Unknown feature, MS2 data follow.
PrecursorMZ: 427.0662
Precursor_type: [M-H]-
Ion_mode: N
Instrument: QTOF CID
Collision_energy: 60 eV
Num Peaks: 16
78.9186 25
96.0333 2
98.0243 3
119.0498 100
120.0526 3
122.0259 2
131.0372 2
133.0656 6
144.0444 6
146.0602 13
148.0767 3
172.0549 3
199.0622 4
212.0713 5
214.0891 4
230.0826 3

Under [M-H]-, neutral M equals 427.0662 + 1.0073 = 428.0735 Da.
The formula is C21H21BrN2O3 (-0.2 ppm, RDBE 12).
With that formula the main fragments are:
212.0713 C13H10NO2-, loss of C8H10BrNO
199.0622 C12H9NO2-, loss of C9H11BrNO
148.0767 C9H10NO-, loss of C12H10BrNO2
146.0602 C9H8NO-, loss of C12H12BrNO2
144.0444 C9H6NO-, loss of C12H14BrNO2
133.0656 C9H9O-, loss of C12H11BrN2O2
119.0498 C8H7O-, loss of C13H13BrN2O2
78.9186 Br-, loss of C21H20N2O3; bromide
Annotated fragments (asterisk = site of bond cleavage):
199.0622 *C(=O)C1CC(=O)N(c2ccc(*)c(C)c2)C1
148.0767 *N1CCc2ccc(O)cc2C1
146.0602 *N1CCc2ccc(O)cc2C1
133.0656 *CCc1ccc(O)cc1C*
Verdict: Cc1cc(N2CC(C(=O)N3CCc4ccc(O)cc4C3)CC2=O)ccc1Br (formula C21H21BrN2O3).
